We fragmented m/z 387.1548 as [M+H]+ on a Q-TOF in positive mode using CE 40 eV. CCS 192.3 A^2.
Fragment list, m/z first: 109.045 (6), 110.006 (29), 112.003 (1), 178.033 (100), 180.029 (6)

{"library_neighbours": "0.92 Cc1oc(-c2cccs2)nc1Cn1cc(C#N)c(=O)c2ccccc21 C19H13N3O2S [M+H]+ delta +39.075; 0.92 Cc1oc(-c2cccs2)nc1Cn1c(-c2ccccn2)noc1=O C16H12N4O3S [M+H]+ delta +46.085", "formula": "C21H23FN2O2S", "diagnostic_ions": "109.045 = fluorobenzyl", "name": "N-[(4-fluorophenyl)methyl]-N-{[5-methyl-2-(thiophen-2-yl)-1,3-oxazol-4-yl]methyl}oxan-4-amine", "smiles": "Cc1oc(-c2cccs2)nc1CN(Cc1ccc(F)cc1)C1CCOCC1"}
